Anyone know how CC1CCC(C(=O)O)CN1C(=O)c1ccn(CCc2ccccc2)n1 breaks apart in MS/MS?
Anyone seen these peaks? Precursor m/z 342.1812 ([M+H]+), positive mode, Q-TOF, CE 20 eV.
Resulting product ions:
342.182:100[C19H24N3O3+] 199.087:84[C12H11N2O+] 126.092:22[C7H12NO+] 98.097:7[C6H12N+] 314.059:4 324.170:4[C19H22N3O2+] 217.098:3[C12H13N2O2+] 105.070:2[C8H9+]
